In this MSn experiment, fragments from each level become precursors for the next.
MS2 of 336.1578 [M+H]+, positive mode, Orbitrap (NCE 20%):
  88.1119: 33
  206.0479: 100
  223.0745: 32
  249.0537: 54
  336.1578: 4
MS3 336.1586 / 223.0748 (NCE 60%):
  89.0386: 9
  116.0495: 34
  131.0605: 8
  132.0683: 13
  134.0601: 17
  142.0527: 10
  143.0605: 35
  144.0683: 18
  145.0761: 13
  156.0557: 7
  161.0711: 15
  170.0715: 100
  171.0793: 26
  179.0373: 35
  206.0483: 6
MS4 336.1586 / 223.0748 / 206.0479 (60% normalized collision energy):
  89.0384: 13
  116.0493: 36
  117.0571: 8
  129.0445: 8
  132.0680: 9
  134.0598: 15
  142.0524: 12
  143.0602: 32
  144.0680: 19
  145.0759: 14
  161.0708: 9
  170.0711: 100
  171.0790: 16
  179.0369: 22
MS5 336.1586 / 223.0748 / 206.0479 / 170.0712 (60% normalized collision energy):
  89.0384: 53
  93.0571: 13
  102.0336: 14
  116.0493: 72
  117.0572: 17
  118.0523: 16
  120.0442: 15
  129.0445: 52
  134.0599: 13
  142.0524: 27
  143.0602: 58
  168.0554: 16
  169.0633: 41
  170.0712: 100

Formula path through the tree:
C16H23ClN5O+, minus C6H11NO gives C10H12ClN4+, minus H3N gives C10H9ClN3+, minus ClH gives C10H8N3+
1. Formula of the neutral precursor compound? C16H22ClN5O
2. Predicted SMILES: Cc1ccc(CNC(=O)NCC(C)(C)C)c(-n2cc(Cl)cn2)n1
